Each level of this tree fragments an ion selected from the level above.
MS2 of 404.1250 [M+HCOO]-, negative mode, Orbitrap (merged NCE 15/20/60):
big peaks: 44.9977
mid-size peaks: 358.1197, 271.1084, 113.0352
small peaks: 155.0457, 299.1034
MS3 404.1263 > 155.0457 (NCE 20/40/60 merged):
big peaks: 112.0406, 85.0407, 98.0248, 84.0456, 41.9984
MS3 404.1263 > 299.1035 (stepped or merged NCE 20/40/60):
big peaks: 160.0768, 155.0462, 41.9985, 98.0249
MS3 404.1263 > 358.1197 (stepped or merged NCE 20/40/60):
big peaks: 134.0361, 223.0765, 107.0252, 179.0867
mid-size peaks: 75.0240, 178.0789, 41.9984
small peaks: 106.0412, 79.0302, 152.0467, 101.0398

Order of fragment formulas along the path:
C22H18N3O5- -(CH2O2)-> C21H16N3O3-
1. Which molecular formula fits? C21H17N3O3
2. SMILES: c1ccccc1C1Cc2cc(C(=O)NCc3ncccn3)ccc2C(=O)O1
